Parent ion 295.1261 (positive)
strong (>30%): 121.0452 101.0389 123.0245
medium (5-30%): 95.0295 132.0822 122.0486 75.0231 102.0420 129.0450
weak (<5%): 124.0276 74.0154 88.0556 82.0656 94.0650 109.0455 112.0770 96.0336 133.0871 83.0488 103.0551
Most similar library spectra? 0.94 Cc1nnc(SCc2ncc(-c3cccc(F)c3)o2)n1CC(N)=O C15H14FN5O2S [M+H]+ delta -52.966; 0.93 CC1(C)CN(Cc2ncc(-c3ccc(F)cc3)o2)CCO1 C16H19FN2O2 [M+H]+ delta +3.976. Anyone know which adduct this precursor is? [M+H]+. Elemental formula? C15H16F2N2O2. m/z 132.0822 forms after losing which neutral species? C9H6FNO. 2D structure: OCC1CC(F)CN1Cc1ncc(-c2ccc(F)cc2)o1. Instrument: Bruker timsTOF Pro 2. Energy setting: 60 eV. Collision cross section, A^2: 168.8.
